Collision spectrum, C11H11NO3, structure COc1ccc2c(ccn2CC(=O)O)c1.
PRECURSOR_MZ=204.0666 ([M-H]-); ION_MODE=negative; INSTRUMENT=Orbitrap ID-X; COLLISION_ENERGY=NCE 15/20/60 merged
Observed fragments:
204.066;1.00
160.076;0.44
144.045;0.34
146.061;0.07
147.032;0.03
